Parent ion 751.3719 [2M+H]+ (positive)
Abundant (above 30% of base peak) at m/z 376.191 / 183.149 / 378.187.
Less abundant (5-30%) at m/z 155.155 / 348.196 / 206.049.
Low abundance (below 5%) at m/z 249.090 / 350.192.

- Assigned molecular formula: C19H26ClN5O
- Resolved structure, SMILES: CC(C)CN1CCN(Cc2nnc(-c3ccc(Cl)cc3)n2C)C(C)C1=O
- MS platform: Bruker timsTOF Pro 2
- Which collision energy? 20/40/60 eV combined
- Collision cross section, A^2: 271.7
